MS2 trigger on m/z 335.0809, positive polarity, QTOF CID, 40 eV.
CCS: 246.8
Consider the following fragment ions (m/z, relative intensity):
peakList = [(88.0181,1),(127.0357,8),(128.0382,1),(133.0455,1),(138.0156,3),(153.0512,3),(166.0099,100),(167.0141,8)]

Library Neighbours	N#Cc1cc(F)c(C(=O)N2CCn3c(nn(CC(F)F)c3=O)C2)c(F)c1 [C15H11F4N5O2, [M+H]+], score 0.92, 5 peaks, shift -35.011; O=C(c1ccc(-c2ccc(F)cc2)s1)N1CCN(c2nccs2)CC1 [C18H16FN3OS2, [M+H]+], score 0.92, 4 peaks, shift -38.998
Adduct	[M+H]+
Neutral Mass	334.0729
Formula	C17H10F4N2O
Smiles	N#Cc1cc(F)c(C(=O)NC2CC2c2c(F)cccc2F)c(F)c1
